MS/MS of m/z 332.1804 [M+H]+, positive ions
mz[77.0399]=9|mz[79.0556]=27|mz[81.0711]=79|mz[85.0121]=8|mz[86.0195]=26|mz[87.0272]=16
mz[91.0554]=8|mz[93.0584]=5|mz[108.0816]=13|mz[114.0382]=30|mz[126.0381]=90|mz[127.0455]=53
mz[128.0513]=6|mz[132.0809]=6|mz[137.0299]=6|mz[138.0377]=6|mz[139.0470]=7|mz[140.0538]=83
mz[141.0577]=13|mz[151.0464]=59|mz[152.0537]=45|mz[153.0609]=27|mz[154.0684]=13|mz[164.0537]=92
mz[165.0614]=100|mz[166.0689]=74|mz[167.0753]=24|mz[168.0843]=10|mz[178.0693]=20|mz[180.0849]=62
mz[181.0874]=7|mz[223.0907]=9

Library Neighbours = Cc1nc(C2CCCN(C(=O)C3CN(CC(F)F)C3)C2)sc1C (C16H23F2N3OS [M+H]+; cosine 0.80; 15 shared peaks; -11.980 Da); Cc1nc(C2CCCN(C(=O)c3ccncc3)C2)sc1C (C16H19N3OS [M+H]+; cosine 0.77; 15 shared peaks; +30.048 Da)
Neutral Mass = 331.1718
Formula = C18H25N3OS
Precursor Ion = C18H26N3OS+
Smiles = Cc1nc(C2CCCN(C(=O)C3(C#N)CCCCC3)C2)sc1C
Instrument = Bruker timsTOF Pro 2
Collision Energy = 60 eV
